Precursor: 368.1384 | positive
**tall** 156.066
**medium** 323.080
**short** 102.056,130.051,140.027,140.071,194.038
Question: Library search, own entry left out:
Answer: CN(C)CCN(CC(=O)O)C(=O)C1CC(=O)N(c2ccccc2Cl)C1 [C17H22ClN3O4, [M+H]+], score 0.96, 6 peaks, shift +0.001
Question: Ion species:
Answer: [M+H]+
Question: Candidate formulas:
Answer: C11H25F3N3O3PS (+1.3 ppm), C10H24F2N3O7P (-2.4 ppm), C17H22ClN3O4 (+3.4 ppm); 85 CHNOPSFCl formulas within 10 ppm
Question: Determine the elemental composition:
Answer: C17H22ClN3O4
Question: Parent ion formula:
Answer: C17H23ClN3O4+
Question: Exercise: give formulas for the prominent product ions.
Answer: 323.080 C15H16ClN2O4+, 194.038 C10H9ClNO+, 156.066 C7H10NO3+
Question: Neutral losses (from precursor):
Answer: C2H7N (dimethylamine or ethylamine) to 323.080
Question: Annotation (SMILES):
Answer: C1(C(=O)N(CCN(C)C)CC(=O)O)CC(=O)N(c2ccc(Cl)cc2)C1
Question: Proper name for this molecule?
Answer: 2-{1-[1-(4-chlorophenyl)-5-oxopyrrolidin-3-yl]-N-[2-(dimethylamino)ethyl]formamido}acetic acid
Question: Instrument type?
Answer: Bruker timsTOF Pro 2
Question: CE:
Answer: 40 eV
Question: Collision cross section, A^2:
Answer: 186.2
